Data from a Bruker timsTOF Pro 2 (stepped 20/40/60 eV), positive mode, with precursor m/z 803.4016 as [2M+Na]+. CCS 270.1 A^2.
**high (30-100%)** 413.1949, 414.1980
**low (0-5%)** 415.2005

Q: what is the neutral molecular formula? C23H26N4O2.
